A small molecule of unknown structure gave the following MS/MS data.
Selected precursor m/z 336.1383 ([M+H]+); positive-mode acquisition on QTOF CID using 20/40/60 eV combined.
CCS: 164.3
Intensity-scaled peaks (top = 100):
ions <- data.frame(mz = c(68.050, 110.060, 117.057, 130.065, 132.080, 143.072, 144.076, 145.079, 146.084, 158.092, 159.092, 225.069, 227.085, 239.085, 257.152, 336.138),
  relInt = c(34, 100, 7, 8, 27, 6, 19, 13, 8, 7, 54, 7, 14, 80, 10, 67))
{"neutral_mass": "335.1304", "precursor_ion": "C16H22N3O3S+", "fragments": "239.085 C11H15N2O2S+, 159.092 C10H11N2+, 132.080 C9H10N+, 110.060 C6H8NO+, 68.050 C4H6N+", "formula": "C16H21N3O3S", "rdbe": "8", "groups": "aniline nitrogen, sulfonamide, benzene ring", "smiles": "Cc1noc(C)c1CNc1cccc2c1CCN(S(C)(=O)=O)C2"}
